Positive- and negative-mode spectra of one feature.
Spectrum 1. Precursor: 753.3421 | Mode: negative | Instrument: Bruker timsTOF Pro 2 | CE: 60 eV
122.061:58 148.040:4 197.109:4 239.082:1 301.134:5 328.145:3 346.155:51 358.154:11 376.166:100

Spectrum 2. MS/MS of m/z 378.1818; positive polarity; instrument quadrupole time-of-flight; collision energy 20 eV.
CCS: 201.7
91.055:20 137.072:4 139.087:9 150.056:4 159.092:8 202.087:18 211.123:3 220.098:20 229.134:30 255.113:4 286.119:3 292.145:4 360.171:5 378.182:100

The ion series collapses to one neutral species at 377.1747 from 753.3421 as [2M-H]-, 377.1745 from 378.1818 as [M+H]+.
- Which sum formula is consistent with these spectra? C22H23N3O3
- Fragmentation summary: from the [2M-H]- precursor, 376.166 C22H22N3O3-; 358.154 C22H20N3O2-; 346.155 C21H20N3O2-; 301.134 C20H17N2O-; 122.061 C7H8NO-
- SMILES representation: n1cc(C2OCCC2C(=O)Nc2ccc(C)cc2O)cn1Cc1ccccc1
- Give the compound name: (2S,3S)-2-(1-benzyl-1H-pyrazol-4-yl)-N-(2-hydroxy-4-methylphenyl)oxolane-3-carboxamide
